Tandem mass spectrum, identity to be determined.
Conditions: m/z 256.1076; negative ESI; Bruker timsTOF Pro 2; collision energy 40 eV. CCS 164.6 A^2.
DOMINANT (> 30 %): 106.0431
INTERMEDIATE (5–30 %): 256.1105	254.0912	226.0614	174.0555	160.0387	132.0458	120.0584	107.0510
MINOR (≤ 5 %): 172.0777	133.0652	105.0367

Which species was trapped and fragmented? [M-H]-. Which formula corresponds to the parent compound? C14H15N3O2. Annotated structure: Cc1ccc(C(=O)N2CCCc3n[nH]cc32)cc1O.
